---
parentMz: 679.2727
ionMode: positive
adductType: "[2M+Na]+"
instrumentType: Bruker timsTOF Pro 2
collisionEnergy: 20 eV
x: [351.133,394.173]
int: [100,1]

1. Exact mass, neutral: 328.1423
2. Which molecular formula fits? C18H20N2O4
3. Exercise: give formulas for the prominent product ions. 351.133 C18H20N2NaO4+
4. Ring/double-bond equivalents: 10
